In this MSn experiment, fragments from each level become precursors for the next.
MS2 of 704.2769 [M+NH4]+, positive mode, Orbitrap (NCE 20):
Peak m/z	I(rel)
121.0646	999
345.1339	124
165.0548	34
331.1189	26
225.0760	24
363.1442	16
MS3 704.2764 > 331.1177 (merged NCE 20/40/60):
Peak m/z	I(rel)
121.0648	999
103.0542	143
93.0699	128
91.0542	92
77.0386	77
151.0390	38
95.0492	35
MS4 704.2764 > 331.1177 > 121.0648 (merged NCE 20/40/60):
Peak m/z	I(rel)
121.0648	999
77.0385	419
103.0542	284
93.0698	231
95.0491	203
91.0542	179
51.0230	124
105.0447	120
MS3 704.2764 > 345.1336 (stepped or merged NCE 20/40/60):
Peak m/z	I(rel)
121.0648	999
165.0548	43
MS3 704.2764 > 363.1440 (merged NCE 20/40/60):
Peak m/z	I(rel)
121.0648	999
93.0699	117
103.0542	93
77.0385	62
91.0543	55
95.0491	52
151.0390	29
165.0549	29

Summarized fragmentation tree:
C31H46NO17+ -(C13H27NO11)-> C18H19O6+ -(C10H10O5)-> C8H9O+
C31H46NO17+ -(C12H25NO11)-> C19H21O6+
C31H46NO17+ -(C12H23NO10)-> C19H23O7+
Write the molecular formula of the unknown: C31H42O17. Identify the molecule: Excelside b. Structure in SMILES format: CC=C1C(OC2OC(COC3OC(CO)C(O)C(O)C3O)C(O)C(O)C2O)OC=C(C(=O)OC)C1CC(=O)OCCc1ccc(O)cc1. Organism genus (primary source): Fraxinus.
